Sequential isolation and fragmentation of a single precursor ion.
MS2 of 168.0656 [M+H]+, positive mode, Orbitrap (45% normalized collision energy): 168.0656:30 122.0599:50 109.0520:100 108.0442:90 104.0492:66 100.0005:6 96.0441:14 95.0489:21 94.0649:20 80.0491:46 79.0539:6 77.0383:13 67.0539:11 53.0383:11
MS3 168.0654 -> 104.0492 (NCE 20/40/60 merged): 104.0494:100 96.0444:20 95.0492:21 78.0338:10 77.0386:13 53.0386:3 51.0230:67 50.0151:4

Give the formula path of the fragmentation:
C8H10NO3+ -(CH4O3)-> C7H6N+
From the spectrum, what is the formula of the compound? C8H9NO3
Connectivity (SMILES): O=C(O)CCc1ccc(=O)[nH]c1
